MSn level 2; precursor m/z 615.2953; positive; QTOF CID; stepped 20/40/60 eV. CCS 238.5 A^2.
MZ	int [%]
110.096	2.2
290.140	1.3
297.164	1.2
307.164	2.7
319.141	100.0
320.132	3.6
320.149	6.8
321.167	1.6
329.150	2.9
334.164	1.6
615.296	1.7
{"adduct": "[2M+Na]+", "formula": "C18H20N2O2", "fragments": "319.141 C18H20N2NaO2+", "groups": "lactam, phenol, aniline nitrogen, benzene ring", "smiles": "CC(CCc1ccc(O)cc1)Nc1ccc2c(c1)C(=O)NC2"}
